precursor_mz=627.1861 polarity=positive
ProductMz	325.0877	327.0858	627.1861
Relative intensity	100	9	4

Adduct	[2M+Na]+
Neutral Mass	302.0977
Formula	C17H18O3S
Precursor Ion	C34H36NaO6S2+
Fragments	325.0877 C17H18NaO3S+
Instrument	Bruker timsTOF Pro 2
Collision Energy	20 eV
Ccs	236.2
